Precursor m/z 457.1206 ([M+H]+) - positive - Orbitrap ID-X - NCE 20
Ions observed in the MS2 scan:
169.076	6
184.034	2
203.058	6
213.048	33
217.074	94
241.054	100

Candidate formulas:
C21H21ClN6O2S (-0.4 ppm), C18H27ClF2N2O3S2 (+3.0 ppm), C18H19ClF6N4O (-4.0 ppm); 181 CHNOPSFCl formulas within 5 ppm
Identify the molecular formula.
C21H21ClN6O2S
Lost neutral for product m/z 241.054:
C9H13ClN2O2
Output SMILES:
CCCCc1nc(Cl)c(C(=O)OC)n1Cc1ccc(-c2ccccc2-c2nn[nH]n2)s1
